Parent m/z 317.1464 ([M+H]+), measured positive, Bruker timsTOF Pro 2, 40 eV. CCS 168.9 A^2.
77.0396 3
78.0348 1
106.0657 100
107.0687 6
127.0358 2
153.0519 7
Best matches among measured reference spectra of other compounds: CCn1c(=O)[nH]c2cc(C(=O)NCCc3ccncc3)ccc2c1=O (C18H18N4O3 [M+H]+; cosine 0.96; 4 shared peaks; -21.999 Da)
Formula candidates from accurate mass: C9H21FN4O7 (-1.0 ppm), C18H18F2N2O (+1.3 ppm), C15H25ClN2OS (+4.8 ppm), C9H24N4O6S (-8.0 ppm); 41 CHNOPSFCl formulas within 10 ppm
Which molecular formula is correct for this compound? C18H18F2N2O
Write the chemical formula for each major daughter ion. 153.0519 C9H7F2+
Compound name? 1-(2,6-difluorophenyl)-N-[2-(pyridin-4-yl)ethyl]cyclobutane-1-carboxamide
What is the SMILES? O=C(NCCc1ccncc1)C1(c2c(F)cccc2F)CCC1
